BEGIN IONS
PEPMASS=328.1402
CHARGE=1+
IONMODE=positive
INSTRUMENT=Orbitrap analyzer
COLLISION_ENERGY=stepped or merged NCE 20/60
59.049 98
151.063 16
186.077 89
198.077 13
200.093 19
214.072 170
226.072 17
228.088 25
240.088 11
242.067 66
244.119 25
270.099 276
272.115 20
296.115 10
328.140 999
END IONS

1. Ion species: [M+H]+
2. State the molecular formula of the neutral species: C16H17N5O3
3. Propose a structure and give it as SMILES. COCCn1cnc2c(Nc3ccc4c(c3)OCCO4)ncnc21
